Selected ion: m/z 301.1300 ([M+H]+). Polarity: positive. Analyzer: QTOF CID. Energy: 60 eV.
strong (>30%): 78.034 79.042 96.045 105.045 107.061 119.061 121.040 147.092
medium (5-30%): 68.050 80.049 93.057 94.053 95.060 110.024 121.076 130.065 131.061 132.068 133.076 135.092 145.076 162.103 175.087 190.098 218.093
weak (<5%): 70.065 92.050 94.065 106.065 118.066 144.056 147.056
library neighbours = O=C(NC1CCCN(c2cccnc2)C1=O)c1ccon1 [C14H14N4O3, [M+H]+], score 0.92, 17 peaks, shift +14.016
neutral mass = 300.1222
formula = C15H16N4O3
precursor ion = C15H17N4O3+
fragments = 147.092 C9H11N2+; 121.040 C6H5N2O+; 119.061 C7H7N2+; 107.061 C6H7N2+; 105.045 C6H5N2+; 96.045 C5H6NO+; 79.042 C5H5N+; 78.034 C5H4N+
smiles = Cc1cc(C(=O)NC2CCCN(c3cccnc3)C2=O)no1
